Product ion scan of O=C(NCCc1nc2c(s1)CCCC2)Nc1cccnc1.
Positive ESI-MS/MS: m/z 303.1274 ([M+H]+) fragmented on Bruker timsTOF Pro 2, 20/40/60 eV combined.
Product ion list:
dominant [above 30% of base peak]: [121.041; 154.069; 183.096]
intermediate [5-30%]: [138.038; 166.069]
minor [below 5%]: [126.038; 209.075; 303.128]
Collision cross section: 174.3
